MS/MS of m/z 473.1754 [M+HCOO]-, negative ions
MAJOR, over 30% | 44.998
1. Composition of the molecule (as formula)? C21H22F2N6O2
2. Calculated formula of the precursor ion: C22H23F2N6O4-
3. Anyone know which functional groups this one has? alcohol, urea, benzene ring, pyrrolidine, pyrazole, pyrimidine, aryl fluoride
4. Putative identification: Larotrectinib
5. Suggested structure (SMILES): C1CC(c2cc(F)ccc2F)N(c2ccn3ncc(NC(=O)N4CCC(O)C4)c3n2)C1
6. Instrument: Orbitrap ID-X
7. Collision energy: merged NCE 15/20/60
